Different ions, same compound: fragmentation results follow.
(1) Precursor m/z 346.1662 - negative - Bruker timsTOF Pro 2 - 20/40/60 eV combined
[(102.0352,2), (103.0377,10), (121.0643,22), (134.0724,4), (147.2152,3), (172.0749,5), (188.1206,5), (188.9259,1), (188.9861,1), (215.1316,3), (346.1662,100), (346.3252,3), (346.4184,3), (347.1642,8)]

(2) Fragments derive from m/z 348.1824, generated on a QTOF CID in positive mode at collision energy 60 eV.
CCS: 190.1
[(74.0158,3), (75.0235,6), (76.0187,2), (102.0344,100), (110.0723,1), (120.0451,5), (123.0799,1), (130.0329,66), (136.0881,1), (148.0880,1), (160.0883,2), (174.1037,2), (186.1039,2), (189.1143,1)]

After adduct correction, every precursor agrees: 347.1735 from 346.1662 as [M-H]-; 347.1751 from 348.1824 as [M+H]+.
Question: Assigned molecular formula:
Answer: C20H21N5O
Question: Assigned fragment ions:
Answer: from the [M-H]- precursor, 188.1206 C11H14N3-; 134.0724 C7H8N3-; 121.0643 C8H9O-
Question: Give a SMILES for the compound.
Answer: N#Cc1ccc(C(=O)N2CC(c3nc(C4CC4)n[nH]3)C(C3CC3)C2)cc1
